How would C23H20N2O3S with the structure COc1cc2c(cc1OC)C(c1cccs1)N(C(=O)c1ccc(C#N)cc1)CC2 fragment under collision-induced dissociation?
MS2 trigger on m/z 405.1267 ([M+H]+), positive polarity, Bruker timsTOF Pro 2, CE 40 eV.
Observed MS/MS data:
| m/z | rel. int. | ion |
|---|---|---|
| 102.034 | 12 | C7H4N+ |
| 130.029 | 100 | C8H4NO+ |
| 175.076 | 2 | C11H11O2+ |
| 225.092 | 5 |  |
| 226.098 | 3 |  |
| 321.124 | 5 | C19H17N2O3+ |
